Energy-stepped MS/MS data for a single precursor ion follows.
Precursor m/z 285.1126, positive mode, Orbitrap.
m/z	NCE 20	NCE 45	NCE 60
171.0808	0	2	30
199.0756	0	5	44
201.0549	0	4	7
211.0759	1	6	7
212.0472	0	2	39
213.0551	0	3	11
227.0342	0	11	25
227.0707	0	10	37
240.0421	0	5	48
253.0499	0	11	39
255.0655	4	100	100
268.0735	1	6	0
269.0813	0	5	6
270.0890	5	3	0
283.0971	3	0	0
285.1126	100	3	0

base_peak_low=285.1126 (C17H17O4+); base_peak_high=255.0655 (C15H11O4+)
Question: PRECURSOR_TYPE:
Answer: [M+H]+
Question: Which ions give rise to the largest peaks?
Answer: 255.0655 C15H11O4+; 240.0421 C14H8O4+; 227.0707 C14H11O3+; 213.0551 C13H9O3+; 212.0472 C13H8O3+; 199.0756 C13H11O2+
Question: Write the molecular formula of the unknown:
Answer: C17H16O4
Question: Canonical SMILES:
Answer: C=CC(C)(C)c1c2ccoc2c(OC)c2oc(=O)ccc12
Question: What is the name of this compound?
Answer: Benahorin
